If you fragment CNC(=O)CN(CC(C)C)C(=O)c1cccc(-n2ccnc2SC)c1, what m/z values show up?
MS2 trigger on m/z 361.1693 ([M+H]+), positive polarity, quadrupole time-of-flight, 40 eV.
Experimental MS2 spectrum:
156.0692 / 0.063 C10H8N2+ | 172.0229 / 0.049 C10H6NS+ | 174.0258 / 0.162 C9H6N2S+ | 189.0491 / 0.360 C10H9N2S+ | 203.0282 / 0.112 C10H7N2OS+ | 217.0438 / 1.000 C11H9N2OS+ | 246.0704 / 0.095 C12H12N3OS+ | 247.0781 / 0.087
